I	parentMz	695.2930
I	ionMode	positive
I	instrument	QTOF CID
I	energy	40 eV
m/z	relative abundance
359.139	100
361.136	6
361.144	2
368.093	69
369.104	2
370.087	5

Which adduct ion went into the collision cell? [2M+Na]+. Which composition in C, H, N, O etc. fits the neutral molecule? C17H24N2O3S.
